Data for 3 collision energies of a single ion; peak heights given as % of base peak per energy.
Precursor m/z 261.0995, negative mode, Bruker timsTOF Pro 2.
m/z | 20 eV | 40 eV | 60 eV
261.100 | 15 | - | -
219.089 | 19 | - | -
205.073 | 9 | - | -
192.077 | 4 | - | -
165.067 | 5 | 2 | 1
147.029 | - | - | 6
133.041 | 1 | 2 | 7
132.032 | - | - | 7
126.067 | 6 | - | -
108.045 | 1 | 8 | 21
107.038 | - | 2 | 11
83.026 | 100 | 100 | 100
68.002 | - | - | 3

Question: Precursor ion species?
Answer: [M-H]-
Question: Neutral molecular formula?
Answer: C12H14N4O3
Question: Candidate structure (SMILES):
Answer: Cc1nc(CN(C)C(=O)c2cncc(C)c2O)no1
